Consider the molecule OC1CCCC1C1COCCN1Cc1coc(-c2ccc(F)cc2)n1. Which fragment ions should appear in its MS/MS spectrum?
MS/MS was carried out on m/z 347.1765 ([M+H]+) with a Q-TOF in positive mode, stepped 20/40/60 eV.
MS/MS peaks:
121.0456 / 100; 347.1776 / 53; 176.0510 / 21; 148.0561 / 19; 101.0392 / 17; 261.1040 / 15; 329.1666 / 4; 123.0244 / 2; 129.0452 / 2
